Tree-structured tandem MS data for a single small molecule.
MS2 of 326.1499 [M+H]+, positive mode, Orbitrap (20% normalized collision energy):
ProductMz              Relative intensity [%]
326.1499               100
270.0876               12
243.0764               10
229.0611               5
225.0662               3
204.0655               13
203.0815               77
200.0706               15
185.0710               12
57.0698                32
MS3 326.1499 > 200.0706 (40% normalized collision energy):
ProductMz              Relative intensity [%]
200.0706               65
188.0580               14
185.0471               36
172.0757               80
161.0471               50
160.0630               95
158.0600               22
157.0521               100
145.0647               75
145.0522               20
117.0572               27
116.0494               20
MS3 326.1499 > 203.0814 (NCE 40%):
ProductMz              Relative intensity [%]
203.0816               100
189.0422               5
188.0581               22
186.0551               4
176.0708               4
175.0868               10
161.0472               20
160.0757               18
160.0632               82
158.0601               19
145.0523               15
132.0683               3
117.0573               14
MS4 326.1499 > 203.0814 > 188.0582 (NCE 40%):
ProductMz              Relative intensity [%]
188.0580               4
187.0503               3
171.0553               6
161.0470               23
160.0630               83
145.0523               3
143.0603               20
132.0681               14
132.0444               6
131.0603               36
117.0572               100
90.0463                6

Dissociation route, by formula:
C18H20N3O3+ -(C7H9NO)-> C11H11N2O2+ -(CH3)-> C10H8N2O2+
Which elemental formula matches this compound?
C18H19N3O3
Give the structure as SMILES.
COc1ccc2nccc(C(=O)Nc3cc(C(C)(C)C)no3)c2c1
